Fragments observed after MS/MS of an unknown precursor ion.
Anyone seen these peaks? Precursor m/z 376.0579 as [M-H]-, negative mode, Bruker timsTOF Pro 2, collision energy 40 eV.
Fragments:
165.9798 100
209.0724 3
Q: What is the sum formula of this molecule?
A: C20H15N3OS2
Q: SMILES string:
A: Cc1ccc(-c2cccnc2)cc1NC(=O)c1cnc(-c2ccsc2)s1
